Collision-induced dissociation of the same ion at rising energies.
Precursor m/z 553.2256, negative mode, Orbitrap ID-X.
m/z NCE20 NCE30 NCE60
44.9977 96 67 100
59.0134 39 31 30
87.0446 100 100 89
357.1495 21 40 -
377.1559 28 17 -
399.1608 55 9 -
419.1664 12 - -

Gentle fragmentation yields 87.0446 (C4H7O2-) as the main ion, while stronger fragmentation makes 44.9977 (CHO2-) the main ion.
Adduct	[M+HCOO]-
Fragments	399.1608 C23H24FO5-, 87.0446 C4H7O2-, 59.0134 C2H3O2-, 44.9977 CHO2-
Formula	C27H34F2O7
Smiles	CCCC(=O)OC1(C(=O)COC(C)=O)CCC2C3CC(F)C4=CC(=O)C=CC4(C)C3(F)C(O)CC21C
Name	difluprednate
